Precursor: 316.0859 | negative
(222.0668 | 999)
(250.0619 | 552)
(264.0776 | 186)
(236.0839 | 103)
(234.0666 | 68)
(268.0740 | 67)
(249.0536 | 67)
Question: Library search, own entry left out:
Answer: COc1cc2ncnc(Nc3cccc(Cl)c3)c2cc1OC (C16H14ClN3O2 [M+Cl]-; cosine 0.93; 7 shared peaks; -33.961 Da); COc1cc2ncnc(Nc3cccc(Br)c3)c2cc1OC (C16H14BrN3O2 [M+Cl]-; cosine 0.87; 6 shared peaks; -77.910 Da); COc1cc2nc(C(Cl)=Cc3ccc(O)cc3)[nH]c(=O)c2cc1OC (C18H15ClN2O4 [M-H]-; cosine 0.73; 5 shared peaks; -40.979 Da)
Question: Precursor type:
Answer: [M+Cl]-
Question: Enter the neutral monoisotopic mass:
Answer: 281.1164
Question: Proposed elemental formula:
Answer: C16H15N3O2
Question: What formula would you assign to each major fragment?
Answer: 264.0776 C15H10N3O2-; 250.0619 C14H8N3O2-; 249.0536 C14H7N3O2-; 234.0666 C14H8N3O-; 222.0668 C13H8N3O-
Question: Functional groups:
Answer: methoxy, aniline nitrogen, benzene ring, pyrimidine
Question: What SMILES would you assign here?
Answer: c1cccc(Nc2ncnc3cc(OC)c(OC)cc23)c1
Question: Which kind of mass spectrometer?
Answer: Orbitrap ID-X
Question: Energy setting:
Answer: NCE 60
